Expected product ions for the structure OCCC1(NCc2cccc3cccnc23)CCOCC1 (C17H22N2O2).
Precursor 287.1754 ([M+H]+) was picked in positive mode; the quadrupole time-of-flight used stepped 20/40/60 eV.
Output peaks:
tall (above 30% of base peak):
159.092 [C10H11N2+],142.066 [C10H8N+]
medium (5-30%):
287.176 [C17H23N2O2+],141.058 [C10H7N+],115.055
short (below 5%):
116.051,93.070 [C7H9+],91.055 [C7H7+],81.071 [C6H9+],79.055 [C6H7+],77.040 [C6H5+]
